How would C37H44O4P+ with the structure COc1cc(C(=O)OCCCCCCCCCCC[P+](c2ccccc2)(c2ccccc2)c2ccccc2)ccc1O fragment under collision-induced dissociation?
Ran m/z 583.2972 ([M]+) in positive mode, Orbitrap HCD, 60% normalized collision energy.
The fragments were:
{"mzs": [262.0909,415.2558,289.1149,275.0992,199.0673,263.0990,185.0517,331.1613], "intensities": [100,63,57,48,18,13,12,12], "ion": ["C18H15P+","C29H36P+","C20H18P+","C19H16P+","C13H12P+","C18H16P+","C12H10P+","C23H24P+"]}
